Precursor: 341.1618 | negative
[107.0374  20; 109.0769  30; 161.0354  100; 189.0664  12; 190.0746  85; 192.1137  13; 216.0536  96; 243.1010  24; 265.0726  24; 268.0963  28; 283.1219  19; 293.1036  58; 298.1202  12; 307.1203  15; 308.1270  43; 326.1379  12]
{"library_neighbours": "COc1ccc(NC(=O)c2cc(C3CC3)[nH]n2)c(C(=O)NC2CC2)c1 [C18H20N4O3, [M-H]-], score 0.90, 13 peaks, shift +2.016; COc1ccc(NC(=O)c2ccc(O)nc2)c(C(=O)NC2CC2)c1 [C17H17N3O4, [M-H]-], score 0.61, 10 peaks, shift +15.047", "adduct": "[M-H]-", "neutral_mass": "342.1692", "candidate_formulas": "C18H22N4O3 (-0.3 ppm), C12H23N8O2P (+2.7 ppm), C13H25F3N4OS (-3.0 ppm); 46 CHNOPSFCl formulas within 10 ppm", "formula": "C18H22N4O3", "fragments": "308.1270 C17H16N4O2-, 293.1036 C16H13N4O2-, 216.0536 C11H8N2O3-, 190.0746 C10H10N2O2-, 161.0354 C8H5N2O2-", "smiles": "COc1ccc(NC(=O)c2cc(C(C)C)[nH]n2)c(C(=O)NC2CC2)c1", "instrument": "Bruker timsTOF Pro 2", "collision_energy": "40 eV", "ccs": "187.5"}
